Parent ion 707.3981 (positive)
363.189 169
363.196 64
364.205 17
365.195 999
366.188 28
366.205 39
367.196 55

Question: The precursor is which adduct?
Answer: [2M+Na]+
Question: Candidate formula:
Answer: C19H26N4O2
Question: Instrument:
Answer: Bruker timsTOF Pro 2
Question: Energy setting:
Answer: 40 eV
Question: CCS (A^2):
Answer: 271.1
